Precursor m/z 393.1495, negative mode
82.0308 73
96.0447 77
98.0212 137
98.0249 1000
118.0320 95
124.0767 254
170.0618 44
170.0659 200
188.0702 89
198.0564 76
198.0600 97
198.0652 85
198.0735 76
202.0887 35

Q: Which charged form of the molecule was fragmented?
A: [M+HCOO]-
Q: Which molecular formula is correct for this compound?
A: C18H24N2O3S
Q: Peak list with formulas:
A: 198.0600 C9H12NO2S-; 188.0702 C11H10NO2-; 170.0659 C8H12NOS-; 124.0767 C7H10NO-; 118.0320 C4H8NOS-; 98.0249 C4H4NO2-; 98.0212 C5H6S-; 96.0447 C5H6NO-
Q: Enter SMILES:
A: COc1ccc(CN2CC(C(=O)NC3CCSCC3)CC2=O)cc1
Q: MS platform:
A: Bruker timsTOF Pro 2
Q: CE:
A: 60 eV
Q: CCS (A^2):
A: 197.9
